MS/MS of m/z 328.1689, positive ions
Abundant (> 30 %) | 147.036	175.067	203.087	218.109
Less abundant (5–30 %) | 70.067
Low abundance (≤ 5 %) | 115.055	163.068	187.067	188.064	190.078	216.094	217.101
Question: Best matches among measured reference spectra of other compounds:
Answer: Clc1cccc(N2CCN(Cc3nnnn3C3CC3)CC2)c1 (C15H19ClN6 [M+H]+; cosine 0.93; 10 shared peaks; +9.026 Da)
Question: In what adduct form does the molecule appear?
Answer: [M+H]+
Question: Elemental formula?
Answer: C16H18FN7
Question: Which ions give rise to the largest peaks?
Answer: 218.109 C12H13FN3+, 217.101 C12H12FN3+, 190.078 C10H9FN3+, 188.064 C10H7FN3+, 187.067 C11H8FN2+, 175.067 C10H8FN2+, 147.036 C8H4FN2+, 70.067 C4H8N+
Question: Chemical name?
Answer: 4-{4-[(1-cyclopropyl-1H-1,2,3,4-tetrazol-5-yl)methyl]piperazin-1-yl}-3-fluorobenzonitrile
Question: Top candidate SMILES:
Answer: N#Cc1ccc(N2CCN(Cc3nnnn3C3CC3)CC2)c(F)c1
Question: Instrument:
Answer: Bruker timsTOF Pro 2
Question: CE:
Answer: 40 eV
Question: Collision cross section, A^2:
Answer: 179.5
